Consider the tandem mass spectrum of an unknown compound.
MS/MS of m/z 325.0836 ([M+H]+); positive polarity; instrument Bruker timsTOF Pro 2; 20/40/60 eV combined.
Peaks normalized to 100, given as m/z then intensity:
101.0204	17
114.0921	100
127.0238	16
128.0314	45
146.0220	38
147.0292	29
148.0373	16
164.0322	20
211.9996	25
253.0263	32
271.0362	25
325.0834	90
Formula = C12H15F3N2O3S
Smiles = CC1CCOCCN1S(=O)(=O)c1ccc(C(F)(F)F)nc1
